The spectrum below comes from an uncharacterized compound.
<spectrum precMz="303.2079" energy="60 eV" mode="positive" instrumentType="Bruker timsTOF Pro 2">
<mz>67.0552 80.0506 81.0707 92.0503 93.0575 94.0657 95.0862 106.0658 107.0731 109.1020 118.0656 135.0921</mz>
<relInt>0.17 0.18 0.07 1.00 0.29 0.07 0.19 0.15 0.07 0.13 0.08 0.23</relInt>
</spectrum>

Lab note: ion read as [M+H]+, so M = 303.2079 - 1.0073 = 302.2006 Da.
Accurate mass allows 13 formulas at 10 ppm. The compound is C18H26N2O2 (+4.0 ppm, 7 rings plus double bonds).
Consistent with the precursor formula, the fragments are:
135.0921 C8H11N2+, loss of C10H16O2
95.0862 C7H11+, loss of C11H16N2O2
92.0503 C6H6N+, loss of C12H21NO2
80.0506 C5H6N+, loss of C13H21NO2
67.0552 C5H7+, loss of C13H20N2O2
We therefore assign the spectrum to COCCN(Cc1ccccn1)C(=O)CC1CC2CCC1C2, a compound of formula C18H26N2O2.
